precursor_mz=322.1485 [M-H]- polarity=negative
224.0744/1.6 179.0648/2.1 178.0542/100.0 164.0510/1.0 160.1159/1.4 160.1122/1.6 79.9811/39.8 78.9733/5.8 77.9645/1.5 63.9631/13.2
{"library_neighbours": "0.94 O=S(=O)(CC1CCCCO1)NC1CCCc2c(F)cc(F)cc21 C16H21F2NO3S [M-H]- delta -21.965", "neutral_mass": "323.1555", "formula": "C17H25NO3S", "rdbe": "6", "smiles": "Cc1ccccc1C(NS(=O)(=O)CC1CCOCC1)C1CC1", "instrument": "Bruker timsTOF Pro 2", "collision_energy": "40 eV", "ccs": "176.1"}
